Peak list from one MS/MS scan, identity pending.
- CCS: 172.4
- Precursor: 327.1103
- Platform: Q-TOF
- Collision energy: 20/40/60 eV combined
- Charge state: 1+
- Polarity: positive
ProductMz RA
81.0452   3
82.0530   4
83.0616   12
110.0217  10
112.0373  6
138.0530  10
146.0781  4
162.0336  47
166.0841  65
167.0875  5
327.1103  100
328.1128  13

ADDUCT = [M+H]+
FORMULA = C11H17F3N4O2S
SMILES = Cn1cnc(S(=O)(=O)NC2CCN(CC(F)(F)F)CC2)c1
